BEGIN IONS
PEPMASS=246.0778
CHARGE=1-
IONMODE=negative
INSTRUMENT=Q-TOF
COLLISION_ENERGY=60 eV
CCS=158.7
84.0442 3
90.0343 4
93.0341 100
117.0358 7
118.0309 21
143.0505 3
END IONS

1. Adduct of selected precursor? [M-H]-
2. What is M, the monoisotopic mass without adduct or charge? 247.0845
3. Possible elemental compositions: C5H15ClFN5O3 (+1.3 ppm), C13H13NO4 (+2.5 ppm), C11H18FNS2 (-5.6 ppm), C7H14N5O3P (+6.7 ppm), C7H15F2NO6 (-6.7 ppm); 13 CHNOPSFCl formulas within 10 ppm
4. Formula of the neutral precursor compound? C13H13NO4
5. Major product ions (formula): 118.0309 C7H4NO-, 117.0358 C8H5O-, 93.0341 C6H5O-, 90.0343 C6H4N-
6. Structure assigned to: 1-[(2,3-dihydro-1-benzofuran-3-yl)carbamoyl]cyclopropane-1-carboxylic acid
7. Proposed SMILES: O=C(O)C1(C(=O)NC2COc3ccccc32)CC1
